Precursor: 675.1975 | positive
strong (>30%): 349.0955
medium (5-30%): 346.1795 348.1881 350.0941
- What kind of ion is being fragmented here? [2M+Na]+
- So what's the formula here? C15H19ClN2O4
- Which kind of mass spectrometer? Bruker timsTOF Pro 2
- Which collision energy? 20 eV
- CCS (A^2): 255.5
